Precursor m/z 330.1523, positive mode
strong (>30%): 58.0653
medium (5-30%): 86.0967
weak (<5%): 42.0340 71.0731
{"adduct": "[M+H]+", "candidate_formulas": "C19H23NO2S (+0.2 ppm), C12H26ClFN3O2P (+4.6 ppm), C12H20FN7OS (+4.9 ppm); 22 CHNOPSFCl formulas within 5 ppm", "formula": "C19H23NO2S", "fragments": "86.0967 C5H12N+; 58.0653 C3H8N+", "smiles": "C(CCOc1ccc2c(c1)Sc1ccccc1CC2O)N(C)C", "instrument": "Orbitrap ID-X", "collision_energy": "60% (normalized)"}
